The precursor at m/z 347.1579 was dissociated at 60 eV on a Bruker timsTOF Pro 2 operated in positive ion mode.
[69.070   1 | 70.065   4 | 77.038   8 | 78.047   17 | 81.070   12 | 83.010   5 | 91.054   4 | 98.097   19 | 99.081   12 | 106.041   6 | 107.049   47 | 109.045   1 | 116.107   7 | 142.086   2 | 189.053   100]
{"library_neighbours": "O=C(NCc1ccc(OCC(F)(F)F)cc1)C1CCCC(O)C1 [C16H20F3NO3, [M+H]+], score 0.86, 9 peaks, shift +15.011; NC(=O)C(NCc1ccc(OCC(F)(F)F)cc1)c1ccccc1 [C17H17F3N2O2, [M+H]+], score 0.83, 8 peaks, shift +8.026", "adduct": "[M+H]+", "neutral_mass": "346.1504", "formula": "C16H21F3N2O3", "precursor_ion": "C16H22F3N2O3+", "smiles": "CC1(CO)CCCN1C(=O)NCc1ccc(OCC(F)(F)F)cc1", "name": "2-(hydroxymethyl)-2-methyl-N-{[4-(2,2,2-trifluoroethoxy)phenyl]methyl}pyrrolidine-1-carboxamide"}
